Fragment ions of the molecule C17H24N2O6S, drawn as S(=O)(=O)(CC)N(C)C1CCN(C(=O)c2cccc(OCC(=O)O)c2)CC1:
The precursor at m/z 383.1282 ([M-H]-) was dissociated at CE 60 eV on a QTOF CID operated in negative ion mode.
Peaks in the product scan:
```text
231.114, 100 C13H15N2O2-
162.057, 63 C9H8NO2-
93.996, 25 CH4NO2S-
233.130, 14 C13H17N2O2-
93.001, 12 C2H5O2S-
122.028, 8 C3H8NO2S-
202.087, 8 C12H12NO2-
63.963, 8 O2S-
64.970, 6 HO2S-
148.040, 6 C8H6NO2-
146.025, 4 C8H4NO2-
147.032, 3 C8H5NO2-
```
Ion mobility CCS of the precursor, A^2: 185.4
